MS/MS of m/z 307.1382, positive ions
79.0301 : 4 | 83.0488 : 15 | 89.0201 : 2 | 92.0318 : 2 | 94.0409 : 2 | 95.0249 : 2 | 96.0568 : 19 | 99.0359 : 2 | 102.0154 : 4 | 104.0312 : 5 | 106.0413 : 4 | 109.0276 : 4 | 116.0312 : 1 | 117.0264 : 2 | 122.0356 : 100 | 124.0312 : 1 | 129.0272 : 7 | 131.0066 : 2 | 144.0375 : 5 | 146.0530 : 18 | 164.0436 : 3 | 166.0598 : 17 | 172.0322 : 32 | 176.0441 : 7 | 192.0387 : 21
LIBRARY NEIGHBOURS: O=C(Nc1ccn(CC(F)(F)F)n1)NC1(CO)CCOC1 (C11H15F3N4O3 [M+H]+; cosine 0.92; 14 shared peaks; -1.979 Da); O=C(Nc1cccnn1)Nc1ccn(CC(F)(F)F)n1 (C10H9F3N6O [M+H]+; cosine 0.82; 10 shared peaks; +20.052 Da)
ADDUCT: [M+H]+
FORMULA: C12H17F3N4O2
SMILES: CCN(C(=O)C(=O)Nc1ccn(CC(F)(F)F)n1)C(C)C
INSTRUMENT: Bruker timsTOF Pro 2
COLLISION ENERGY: 60 eV
CCS: 170.0
